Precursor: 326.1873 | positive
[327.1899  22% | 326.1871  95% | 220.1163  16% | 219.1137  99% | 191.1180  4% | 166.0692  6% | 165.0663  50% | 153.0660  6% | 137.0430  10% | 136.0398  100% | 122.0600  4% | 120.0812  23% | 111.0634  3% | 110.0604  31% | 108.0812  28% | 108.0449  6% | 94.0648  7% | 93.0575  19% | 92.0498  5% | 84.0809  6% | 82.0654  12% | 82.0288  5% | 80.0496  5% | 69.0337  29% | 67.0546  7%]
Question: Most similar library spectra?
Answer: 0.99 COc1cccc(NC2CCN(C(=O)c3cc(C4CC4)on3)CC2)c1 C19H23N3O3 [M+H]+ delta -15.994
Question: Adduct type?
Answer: [M+H]+
Question: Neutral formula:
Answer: C19H23N3O2
Question: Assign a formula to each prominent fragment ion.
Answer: 219.1137 C12H15N2O2+, 165.0663 C8H9N2O2+, 136.0398 C7H6NO2+, 110.0604 C6H8NO+, 69.0337 C4H5O+
Question: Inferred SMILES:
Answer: CN(c1ccccc1)C1CCN(C(=O)c2cc(C3CC3)on2)CC1
Question: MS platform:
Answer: Bruker timsTOF Pro 2
Question: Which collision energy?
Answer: stepped 20/40/60 eV
Question: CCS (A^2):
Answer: 177.8
